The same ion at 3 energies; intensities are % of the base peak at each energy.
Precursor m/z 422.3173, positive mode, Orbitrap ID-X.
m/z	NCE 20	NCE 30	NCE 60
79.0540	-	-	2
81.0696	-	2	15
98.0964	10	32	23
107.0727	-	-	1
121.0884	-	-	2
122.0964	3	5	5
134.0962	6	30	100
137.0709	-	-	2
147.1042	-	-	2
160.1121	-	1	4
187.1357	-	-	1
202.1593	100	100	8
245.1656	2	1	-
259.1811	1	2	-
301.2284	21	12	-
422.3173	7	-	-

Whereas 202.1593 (C14H20N+) is the most intense fragment under gentle conditions, 134.0962 (C9H12N+) prevails under harsh ones.
Adduct: [M+H]+
Fragments: 301.2284 C19H29N2O+, 202.1593 C14H20N+, 134.0962 C9H12N+, 98.0964 C6H12N+, 81.0696 C6H9+
Formula: C27H39N3O
Name: Nevanimibe
Smiles: CC(C)c1cccc(C(C)C)c1NC(=O)NCC1(c2ccc(N(C)C)cc2)CCCC1
